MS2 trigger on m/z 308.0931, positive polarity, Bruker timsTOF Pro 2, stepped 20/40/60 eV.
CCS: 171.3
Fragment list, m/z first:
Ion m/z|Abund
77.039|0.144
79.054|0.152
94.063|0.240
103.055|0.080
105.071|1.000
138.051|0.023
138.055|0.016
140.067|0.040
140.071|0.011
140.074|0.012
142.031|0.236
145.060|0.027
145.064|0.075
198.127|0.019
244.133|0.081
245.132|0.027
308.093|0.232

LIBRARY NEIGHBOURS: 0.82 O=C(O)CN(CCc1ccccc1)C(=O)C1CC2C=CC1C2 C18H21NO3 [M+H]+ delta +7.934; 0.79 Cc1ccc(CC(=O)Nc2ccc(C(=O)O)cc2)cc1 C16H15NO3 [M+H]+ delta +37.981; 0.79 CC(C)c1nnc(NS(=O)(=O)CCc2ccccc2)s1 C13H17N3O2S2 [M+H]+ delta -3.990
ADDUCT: [M+Na]+
FORMULA: C13H19NO4S
PRECURSOR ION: C13H19NNaO4S+
FRAGMENTS: 105.071 C8H9+; 103.055 C8H7+; 94.063 C4H9NNa+; 79.054 C6H7+; 77.039 C6H5+
DIAGNOSTIC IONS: 77.039 = phenyl
RDBE: 5
SMILES: CCCN(CC(=O)O)S(=O)(=O)Cc1ccc(C)cc1
